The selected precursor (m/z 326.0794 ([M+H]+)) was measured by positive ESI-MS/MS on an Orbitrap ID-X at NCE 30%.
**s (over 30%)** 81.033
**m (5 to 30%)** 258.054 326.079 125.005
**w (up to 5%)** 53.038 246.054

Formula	C16H12ClN5O
Smiles	Clc1ccccc1-n1ncc2c(NCc3ccco3)ncnc21
